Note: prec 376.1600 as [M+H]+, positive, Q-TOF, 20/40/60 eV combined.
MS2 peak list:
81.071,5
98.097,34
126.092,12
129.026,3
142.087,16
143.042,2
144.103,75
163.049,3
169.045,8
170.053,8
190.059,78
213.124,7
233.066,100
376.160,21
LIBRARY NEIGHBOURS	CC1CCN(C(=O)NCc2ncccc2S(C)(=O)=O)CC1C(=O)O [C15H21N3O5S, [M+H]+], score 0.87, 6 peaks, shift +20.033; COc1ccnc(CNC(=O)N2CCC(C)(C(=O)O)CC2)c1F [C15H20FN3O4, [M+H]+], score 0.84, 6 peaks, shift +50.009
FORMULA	C15H20F3N5O3
FRAGMENTS	233.066 C8H8F3N4O+, 213.124 C10H17N2O3+, 190.059 C7H7F3N3+, 170.053 C7H6F2N3+, 144.103 C7H14NO2+, 142.087 C7H12NO2+, 126.092 C7H12NO+, 98.097 C6H12N+
SMILES	CC1CC(C(=O)O)CN(C(=O)NCCNc2nccc(C(F)(F)F)n2)C1
